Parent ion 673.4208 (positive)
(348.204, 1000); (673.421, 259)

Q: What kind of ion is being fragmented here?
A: [2M+Na]+
Q: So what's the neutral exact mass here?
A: 325.2154
Q: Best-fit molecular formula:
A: C20H27N3O
Q: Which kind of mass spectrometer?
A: Bruker timsTOF Pro 2
Q: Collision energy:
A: 20 eV
Q: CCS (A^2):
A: 268.9
